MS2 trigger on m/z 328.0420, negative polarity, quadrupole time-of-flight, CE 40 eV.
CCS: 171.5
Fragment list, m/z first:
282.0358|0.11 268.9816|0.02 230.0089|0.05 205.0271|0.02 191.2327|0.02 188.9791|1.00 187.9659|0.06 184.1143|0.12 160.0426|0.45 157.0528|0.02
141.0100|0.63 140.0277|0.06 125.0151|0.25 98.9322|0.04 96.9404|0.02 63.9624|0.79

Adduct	[M-H]-
Formula	C14H16ClNO4S
Groups	carboxylic acid; sulfonamide; benzene ring; piperidine; aryl chloride
Smiles	Cc1ccc(S(=O)(=O)N2CCCC3CC32C(=O)O)c(Cl)c1
